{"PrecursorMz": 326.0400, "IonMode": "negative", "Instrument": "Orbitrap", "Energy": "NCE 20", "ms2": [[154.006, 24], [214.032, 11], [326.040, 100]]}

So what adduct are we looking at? [M-H]-. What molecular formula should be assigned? C18H14ClNOS. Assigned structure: O=C(NCc1ccccc1-c1ccsc1)c1cccc(Cl)c1.
